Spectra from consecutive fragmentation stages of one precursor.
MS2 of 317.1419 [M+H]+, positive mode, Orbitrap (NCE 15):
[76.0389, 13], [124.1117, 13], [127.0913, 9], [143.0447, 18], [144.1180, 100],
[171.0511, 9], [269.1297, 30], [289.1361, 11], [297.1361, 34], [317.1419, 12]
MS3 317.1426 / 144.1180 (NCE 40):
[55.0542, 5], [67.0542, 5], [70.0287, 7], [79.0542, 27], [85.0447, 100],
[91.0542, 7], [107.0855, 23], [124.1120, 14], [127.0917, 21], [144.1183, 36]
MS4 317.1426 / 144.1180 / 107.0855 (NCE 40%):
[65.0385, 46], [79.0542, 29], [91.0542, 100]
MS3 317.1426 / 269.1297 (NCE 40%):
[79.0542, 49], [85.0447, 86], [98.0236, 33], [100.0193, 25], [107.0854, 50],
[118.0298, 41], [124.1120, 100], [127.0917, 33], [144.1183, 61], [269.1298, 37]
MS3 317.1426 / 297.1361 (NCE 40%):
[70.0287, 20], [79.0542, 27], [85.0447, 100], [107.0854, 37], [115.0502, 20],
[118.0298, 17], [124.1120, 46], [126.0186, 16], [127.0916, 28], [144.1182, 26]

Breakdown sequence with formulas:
C13H19F2N4O3+, minus C5H4FN3O3 gives C8H15FN+, minus FH4N gives C8H11+
C13H19F2N4O3+, minus FHN2 gives C13H18FN2O3+
C13H19F2N4O3+, minus FH gives C13H18FN4O3+
Proposed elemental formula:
C13H18F2N4O3
2D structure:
CC(NC(=O)c1cn(CC(=O)O)nn1)C1CCC(F)(F)CC1
